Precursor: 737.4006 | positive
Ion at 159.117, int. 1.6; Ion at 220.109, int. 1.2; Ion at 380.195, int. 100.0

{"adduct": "[2M+Na]+", "formula": "C20H27N3O3", "smiles": "N1(C(=O)C(C)CC)CCC(OC)(c2nc(Cc3ccccc3)no2)CC1", "instrument": "Bruker timsTOF Pro 2", "collision_energy": "40 eV", "ccs": "263.7"}
